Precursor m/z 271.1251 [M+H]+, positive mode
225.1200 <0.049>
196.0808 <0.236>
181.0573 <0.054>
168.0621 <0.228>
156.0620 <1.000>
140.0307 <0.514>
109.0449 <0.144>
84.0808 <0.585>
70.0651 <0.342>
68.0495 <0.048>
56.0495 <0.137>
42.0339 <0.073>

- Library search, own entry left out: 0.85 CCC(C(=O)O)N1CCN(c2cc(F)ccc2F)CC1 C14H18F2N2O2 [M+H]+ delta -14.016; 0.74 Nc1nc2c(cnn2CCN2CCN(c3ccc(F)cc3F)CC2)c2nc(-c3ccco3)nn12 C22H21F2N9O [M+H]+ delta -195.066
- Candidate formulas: C13H16F2N2O2 (-0.6 ppm), C18H19Cl (+1.1 ppm), C6H16F2N8S (-3.1 ppm), C15H20ClFO (-3.1 ppm), C16H18N2S (-4.6 ppm); 13 CHNOPSFCl formulas within 5 ppm
- what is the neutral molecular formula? C13H16F2N2O2
- Best-matching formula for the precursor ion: C13H17F2N2O2+
- m/z 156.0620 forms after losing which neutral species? C5H9NO2
- Which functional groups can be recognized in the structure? carboxylic acid, tertiary amine, aniline nitrogen, benzene ring, piperazine, aryl fluoride
- Output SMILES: c1c(F)ccc(F)c1N1CCN(C(C)C(=O)O)CC1
- Which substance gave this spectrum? 2-[4-(2,5-difluorophenyl)piperazin-1-yl]propanoic acid
- Which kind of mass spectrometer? Orbitrap ID-X
- Energy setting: 60% (normalized)
